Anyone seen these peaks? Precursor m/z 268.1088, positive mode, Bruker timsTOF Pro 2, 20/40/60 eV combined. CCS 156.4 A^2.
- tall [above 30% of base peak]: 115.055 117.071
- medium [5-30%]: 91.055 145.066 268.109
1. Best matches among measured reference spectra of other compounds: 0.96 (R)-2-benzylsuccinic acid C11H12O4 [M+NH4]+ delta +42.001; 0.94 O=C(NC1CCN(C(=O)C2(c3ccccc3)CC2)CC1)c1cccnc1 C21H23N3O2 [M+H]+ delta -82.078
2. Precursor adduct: [M+H]+
3. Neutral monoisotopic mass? 267.1008
4. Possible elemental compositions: C7H15ClFN7O (+1.7 ppm), C15H13N3O2 (+2.8 ppm), C7H14F5N3O2 (+3.4 ppm), C10H14ClN7 (+6.0 ppm); 19 CHNOPSFCl formulas within 10 ppm
5. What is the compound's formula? C15H13N3O2
6. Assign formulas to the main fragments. 117.071 C9H9+, 115.055 C9H7+, 91.055 C7H7+
7. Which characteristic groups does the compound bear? benzene ring
8. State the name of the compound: 3-[(1,2-oxazol-3-yl)methyl]-5-(1-phenylcyclopropyl)-1,2,4-oxadiazole
9. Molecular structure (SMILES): c1ccc(C2(c3nc(Cc4ccon4)no3)CC2)cc1
